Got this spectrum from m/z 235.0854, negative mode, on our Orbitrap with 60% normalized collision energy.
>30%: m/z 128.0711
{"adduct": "[M+Cl]-", "neutral_mass": "200.1161", "formula": "C9H16N2O3", "groups": "carboxylic acid, urea", "smiles": "CCNC(=O)NC1(C(=O)O)CCCC1", "name": "1-[(ethylcarbamoyl)amino]cyclopentane-1-carboxylic acid"}
